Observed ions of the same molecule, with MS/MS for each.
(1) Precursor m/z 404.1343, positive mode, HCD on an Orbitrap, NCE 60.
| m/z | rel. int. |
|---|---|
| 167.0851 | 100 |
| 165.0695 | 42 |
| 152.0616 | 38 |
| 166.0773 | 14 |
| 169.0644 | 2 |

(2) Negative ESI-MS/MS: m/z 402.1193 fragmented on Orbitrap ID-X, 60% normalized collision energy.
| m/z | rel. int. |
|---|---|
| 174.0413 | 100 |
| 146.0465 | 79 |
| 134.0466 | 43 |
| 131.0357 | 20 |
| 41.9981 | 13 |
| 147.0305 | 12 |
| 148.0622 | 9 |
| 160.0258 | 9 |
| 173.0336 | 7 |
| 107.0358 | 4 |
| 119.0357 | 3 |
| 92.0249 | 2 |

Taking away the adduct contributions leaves 403.1270 from 404.1343 as [M+H]+, 403.1266 from 402.1193 as [M-H]-.
formula	C21H17N5O4
fragments	from the [M-H]- precursor, 174.0413 C7H4N5O-, 147.0305 C6H3N4O-, 134.0466 C5H4N5-, 131.0357 C6H3N4-, 41.9981 CNO-
smiles	O=C(O)Cn1cnc2c(NC(=O)OC(c3ccccc3)c3ccccc3)ncnc21
